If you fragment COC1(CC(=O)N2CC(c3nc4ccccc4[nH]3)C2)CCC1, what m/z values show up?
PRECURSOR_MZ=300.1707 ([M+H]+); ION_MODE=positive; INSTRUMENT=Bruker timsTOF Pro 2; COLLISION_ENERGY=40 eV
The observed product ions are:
131.0609[19] C8H7N2+
145.0766[100] C9H9N2+
157.0770[20] C10H9N2+
172.0874[5] C10H10N3+
200.0823[14] C11H10N3O+
CCS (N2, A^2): 169.8
